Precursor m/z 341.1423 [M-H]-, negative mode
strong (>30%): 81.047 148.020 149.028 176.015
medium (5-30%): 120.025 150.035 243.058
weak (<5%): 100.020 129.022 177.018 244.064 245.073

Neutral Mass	342.1492
Formula	C18H19FN4O2
Fragments	243.058 C13H8FN2O2-; 176.015 C9H3FNO2-; 120.025 C7H3FN-
Smiles	COc1ccc(F)c2[nH]c(C(=O)N3CCC(n4cc(C)cn4)C3)cc12
Instrument	Bruker timsTOF Pro 2
Collision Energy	60 eV
Ccs	184.5
